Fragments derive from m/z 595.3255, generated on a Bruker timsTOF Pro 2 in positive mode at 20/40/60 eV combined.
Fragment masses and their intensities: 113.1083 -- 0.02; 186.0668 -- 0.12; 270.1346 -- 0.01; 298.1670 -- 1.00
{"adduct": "[2M+H]+", "neutral_mass": "297.1590", "precursor_ion": "C32H39N10O2+", "fragments": "298.1670 C16H20N5O+; 186.0668 C10H8N3O+", "formula": "C16H19N5O", "rdbe": "10", "groups": "amide; tertiary amine; benzene ring; piperazine; pyrrolidine", "smiles": "Cc1ccc(-n2cnnc2)c(C(=O)N2CCN3CCC2C3)c1"}
